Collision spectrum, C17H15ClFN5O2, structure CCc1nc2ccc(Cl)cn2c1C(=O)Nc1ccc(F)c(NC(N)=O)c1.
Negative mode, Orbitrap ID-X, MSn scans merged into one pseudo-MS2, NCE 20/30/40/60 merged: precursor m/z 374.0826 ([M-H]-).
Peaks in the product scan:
[(41.9984) 71, (151.0312) 100, (174.0307) 2, (179.0379) 39, (194.0368) 7, (331.0765) 18, (357.0558) 10, (374.0823) 65]
